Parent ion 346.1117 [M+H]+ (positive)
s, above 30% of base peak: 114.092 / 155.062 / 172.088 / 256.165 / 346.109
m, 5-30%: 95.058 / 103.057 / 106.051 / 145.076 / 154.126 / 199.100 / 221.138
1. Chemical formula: C16H13F2N5O2
2. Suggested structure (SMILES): n1cccc(C2c3[nH]cnc3CCN2C(=O)c2ocnc2C(F)F)c1
3. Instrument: Bruker timsTOF Pro 2
4. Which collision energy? 20/40/60 eV combined
5. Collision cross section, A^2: 197.2
